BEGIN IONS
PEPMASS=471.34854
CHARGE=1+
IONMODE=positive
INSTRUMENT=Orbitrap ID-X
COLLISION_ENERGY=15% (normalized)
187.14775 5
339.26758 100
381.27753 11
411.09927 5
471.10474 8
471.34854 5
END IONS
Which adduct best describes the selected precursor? [M+H-H2O]+. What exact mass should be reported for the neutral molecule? 488.3502. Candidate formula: C30H48O5. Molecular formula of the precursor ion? C30H47O4+. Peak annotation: 381.27753 C26H37O2+; 339.26758 C24H35O+; 187.14775 C14H19+. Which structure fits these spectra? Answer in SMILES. CC1CC(C(O)C(C)(C)O)OC2CC3(C)C(=C12)CC(O)C1C2(C)CCC(=O)C(C)(C)C2CCC13C. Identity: alisol F.
